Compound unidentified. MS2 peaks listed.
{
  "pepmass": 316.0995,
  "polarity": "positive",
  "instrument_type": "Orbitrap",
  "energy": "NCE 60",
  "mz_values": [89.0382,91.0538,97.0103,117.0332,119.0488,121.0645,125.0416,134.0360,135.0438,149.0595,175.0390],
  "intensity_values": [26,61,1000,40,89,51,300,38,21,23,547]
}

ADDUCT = [M+H]+
FORMULA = C17H17NO3S
SMILES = COc1cccc2cc(C(=O)NC(C)Cc3cccs3)oc12
